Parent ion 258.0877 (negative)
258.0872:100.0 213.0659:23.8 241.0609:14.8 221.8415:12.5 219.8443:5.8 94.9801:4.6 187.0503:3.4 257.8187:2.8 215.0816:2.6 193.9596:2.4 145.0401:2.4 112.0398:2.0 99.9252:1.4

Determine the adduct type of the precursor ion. [M-H]-. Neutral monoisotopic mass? 259.0957. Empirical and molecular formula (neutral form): C13H13N3O3. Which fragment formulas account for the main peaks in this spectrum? 241.0609 C13H9N2O3-, 213.0659 C12H9N2O2-, 187.0503 C10H7N2O2-. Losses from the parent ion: H3N (ammonia) to 241.0609; CH3NO (formamide (or NH3 + CO)) to 213.0659. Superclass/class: Organoheterocyclic compounds > Isoindoles and derivatives > Isoindolines. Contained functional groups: lactam; imide; aniline nitrogen; benzene ring. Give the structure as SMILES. Nc1cccc2c1CN(C1CCC(=O)NC1=O)C2=O. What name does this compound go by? Lenalidomide. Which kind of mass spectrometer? Orbitrap ID-X. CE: 20% (normalized).
